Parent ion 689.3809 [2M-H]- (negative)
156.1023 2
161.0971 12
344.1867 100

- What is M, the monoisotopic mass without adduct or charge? 345.1940
- Which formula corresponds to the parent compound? C20H27NO4
- MS2 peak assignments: 344.1867 C20H26NO4-, 161.0971 C11H13O-
- Structure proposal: C1(C(=O)N2CCCC(CCC(=O)O)C2)(c2ccccc2)CCOCC1
- MS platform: Bruker timsTOF Pro 2
- CE: 60 eV
- Collision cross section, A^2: 257.6
